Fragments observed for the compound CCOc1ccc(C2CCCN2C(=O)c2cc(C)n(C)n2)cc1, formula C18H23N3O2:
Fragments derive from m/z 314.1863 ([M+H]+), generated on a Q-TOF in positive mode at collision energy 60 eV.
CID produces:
S, over 30%:
123.0557
M, 5 to 30%:
91.0548; 107.0495; 132.0573
W, up to 5%:
77.0389; 128.0621; 217.0434
